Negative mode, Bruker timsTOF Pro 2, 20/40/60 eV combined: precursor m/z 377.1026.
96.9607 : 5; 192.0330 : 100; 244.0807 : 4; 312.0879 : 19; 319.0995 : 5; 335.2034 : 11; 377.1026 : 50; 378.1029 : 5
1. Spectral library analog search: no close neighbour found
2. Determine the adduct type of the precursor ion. [M-H]-
3. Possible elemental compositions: C17H19ClN4O4 (+1.0 ppm), C20H23FO2S2 (-6.5 ppm), C20H15FN4O3 (-7.8 ppm), C14H29Cl2O5P (-8.2 ppm); 149 CHNOPSFCl formulas within 10 ppm
4. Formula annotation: C17H19ClN4O4
5. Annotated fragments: 319.0995 C15H16ClN4O2-, 192.0330 C9H7ClN3-
6. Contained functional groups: carboxylic acid, amide, benzene ring, aryl chloride
7. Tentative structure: C1COCCC1N(CC(=O)O)C(=O)c1nc(C)n(-c2ccc(Cl)cc2)n1
